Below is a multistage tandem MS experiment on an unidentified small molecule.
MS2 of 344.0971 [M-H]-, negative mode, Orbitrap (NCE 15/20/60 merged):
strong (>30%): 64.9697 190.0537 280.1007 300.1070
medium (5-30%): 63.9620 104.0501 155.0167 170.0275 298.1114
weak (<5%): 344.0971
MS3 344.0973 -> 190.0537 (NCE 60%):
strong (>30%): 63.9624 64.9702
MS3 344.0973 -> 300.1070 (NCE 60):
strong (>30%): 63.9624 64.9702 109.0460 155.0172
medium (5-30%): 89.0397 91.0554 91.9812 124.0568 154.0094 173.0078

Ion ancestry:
C15H19FNO5S- -(C8H7FO2)-> C7H12NO3S-
C15H19FNO5S- -(CO2)-> C14H19FNO3S-
{"formula": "C15H20FNO5S", "smiles": "Cc1cc(C(=O)O)c(F)c(S(=O)(=O)NCC2CCOCC2C)c1"}
